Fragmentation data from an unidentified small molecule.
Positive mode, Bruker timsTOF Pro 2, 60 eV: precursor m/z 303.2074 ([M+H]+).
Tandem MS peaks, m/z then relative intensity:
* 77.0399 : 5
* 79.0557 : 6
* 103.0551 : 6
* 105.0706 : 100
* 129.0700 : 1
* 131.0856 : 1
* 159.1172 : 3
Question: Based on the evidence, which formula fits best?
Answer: C18H26N2O2
Question: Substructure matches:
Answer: amide; benzene ring
Question: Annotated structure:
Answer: Cc1cccc(C2(C(=O)NCC(C)(C)C(N)=O)CCCC2)c1
